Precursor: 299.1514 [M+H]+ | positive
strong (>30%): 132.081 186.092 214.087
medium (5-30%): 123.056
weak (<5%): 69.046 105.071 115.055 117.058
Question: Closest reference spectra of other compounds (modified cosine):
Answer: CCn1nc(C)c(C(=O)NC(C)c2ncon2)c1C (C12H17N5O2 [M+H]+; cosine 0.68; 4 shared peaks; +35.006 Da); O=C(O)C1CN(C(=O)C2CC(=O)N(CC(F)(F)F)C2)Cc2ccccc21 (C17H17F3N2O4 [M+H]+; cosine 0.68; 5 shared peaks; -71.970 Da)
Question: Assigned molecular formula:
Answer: C16H18N4O2
Question: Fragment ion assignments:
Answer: 214.087 C13H12NO2+, 186.092 C12H12NO+, 132.081 C9H10N+, 123.056 C6H7N2O+, 117.058 C8H7N+, 105.071 C8H9+, 69.046 C3H5N2+
Question: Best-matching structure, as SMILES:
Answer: NC(=O)C1c2ccccc2CCN1C(=O)CCn1cccn1
Question: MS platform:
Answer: Bruker timsTOF Pro 2
Question: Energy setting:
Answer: 20/40/60 eV combined
